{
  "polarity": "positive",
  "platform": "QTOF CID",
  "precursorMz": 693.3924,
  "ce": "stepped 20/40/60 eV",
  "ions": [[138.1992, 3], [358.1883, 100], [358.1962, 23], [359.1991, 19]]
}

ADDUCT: [2M+Na]+
NEUTRAL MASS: 335.2009
FORMULA: C18H26FN3O2
